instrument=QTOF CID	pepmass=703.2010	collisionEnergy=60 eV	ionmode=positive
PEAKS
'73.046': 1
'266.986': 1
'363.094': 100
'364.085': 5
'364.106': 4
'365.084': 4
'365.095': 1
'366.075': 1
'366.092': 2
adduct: [2M+Na]+
formula: C19H17FN2OS
smiles: Cc1cccc(C(=O)NCCc2csc(-c3ccccc3)n2)c1F
